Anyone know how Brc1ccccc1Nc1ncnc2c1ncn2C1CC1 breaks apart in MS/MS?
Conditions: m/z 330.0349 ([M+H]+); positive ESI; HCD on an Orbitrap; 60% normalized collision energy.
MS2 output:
LOW ABUNDANCE: [222.077 [C12H8N5+],223.098,224.093 [C12H10N5+]]
LESS ABUNDANT: [209.070 [C11H7N5+],210.077 [C11H8N5+]]
ABUNDANT: [250.109 [C14H12N5+]]
